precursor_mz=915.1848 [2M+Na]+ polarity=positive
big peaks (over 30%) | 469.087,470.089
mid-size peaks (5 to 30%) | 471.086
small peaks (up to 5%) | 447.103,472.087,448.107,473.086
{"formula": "C21H22N2O5S2", "rdbe": "12", "instrument": "Bruker timsTOF Pro 2", "collision_energy": "40 eV", "ccs": "278.7"}
